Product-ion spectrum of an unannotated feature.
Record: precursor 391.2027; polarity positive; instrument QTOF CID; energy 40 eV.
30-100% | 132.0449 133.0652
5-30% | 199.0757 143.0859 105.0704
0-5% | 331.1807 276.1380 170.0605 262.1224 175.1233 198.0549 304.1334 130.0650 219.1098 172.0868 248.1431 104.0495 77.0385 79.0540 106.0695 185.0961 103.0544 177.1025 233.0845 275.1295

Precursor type [M+H]+; M(neutral) = 391.2027 - 1.0073 = 390.1954 Da.
Only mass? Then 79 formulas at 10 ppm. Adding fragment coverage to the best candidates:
C21H27FN2O4 -0.2 ppm, 93%
C17H26N8OS +1.0 ppm, 93%
C24H26N2O3 +2.8 ppm, 98%
Taking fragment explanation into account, C24H26N2O3 ranks highest (+2.8 ppm; RDBE 13).
Sub-formulas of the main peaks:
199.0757 C13H11O2+, loss of C11H16N2O
143.0859 C11H11+, loss of C13H16N2O3
133.0652 C9H9O+, loss of C15H18N2O2
132.0449 C8H6NO+, loss of C16H21NO2
105.0704 C8H9+, loss of C16H18N2O3
So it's C(C)N(Cc1ccccc1NC(=O)c1ccc(-c2ccc(CC)cc2)o1)C(C)=O, which fits C24H26N2O3.
